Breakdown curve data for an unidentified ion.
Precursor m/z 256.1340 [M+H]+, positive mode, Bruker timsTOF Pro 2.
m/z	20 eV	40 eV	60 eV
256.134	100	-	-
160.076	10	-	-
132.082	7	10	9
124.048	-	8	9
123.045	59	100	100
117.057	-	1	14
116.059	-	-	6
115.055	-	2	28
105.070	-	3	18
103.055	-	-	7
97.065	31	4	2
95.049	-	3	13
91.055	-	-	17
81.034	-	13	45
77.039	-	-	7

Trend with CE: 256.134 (C16H18NO2+) dominant early, 123.045 (C7H7O2+) dominant late.
Can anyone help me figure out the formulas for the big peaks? 160.076 C10H10NO+, 132.082 C9H10N+, 123.045 C7H7O2+, 117.057 C8H7N+, 115.055 C9H7+, 105.070 C8H9+, 97.065 C6H9O+, 95.049 C6H7O+. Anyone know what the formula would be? C16H17NO2. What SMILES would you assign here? Cc1cc(C(=O)Nc2ccc3c(c2)CCC3)c(C)o1.
